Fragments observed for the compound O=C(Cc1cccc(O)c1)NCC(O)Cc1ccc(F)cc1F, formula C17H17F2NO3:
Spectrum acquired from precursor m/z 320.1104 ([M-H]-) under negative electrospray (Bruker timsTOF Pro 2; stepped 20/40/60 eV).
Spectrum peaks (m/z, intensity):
large (above 30% of base peak):
107.051, 127.037 [C7H5F2-], 192.067 [C10H10NO3-]
medium (5-30%):
84.009 [C3H2NO2-], 133.029 [C8H5O2-], 166.067 [C9H9FNO-], 300.106 [C17H15FNO3-], 302.100 [C17H14F2NO2-], 320.111 [C17H16F2NO3-]
small (below 5%):
174.057
CCS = 168.3
